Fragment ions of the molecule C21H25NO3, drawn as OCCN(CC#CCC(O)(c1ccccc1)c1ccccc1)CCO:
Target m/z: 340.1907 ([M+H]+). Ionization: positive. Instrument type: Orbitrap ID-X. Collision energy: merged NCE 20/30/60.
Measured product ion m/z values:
- large (>30%): 217.102, 202.078
- medium (5-30%): 118.086, 105.034, 215.086, 322.181, 88.076, 167.086, 91.054, 340.192, 74.060, 165.070
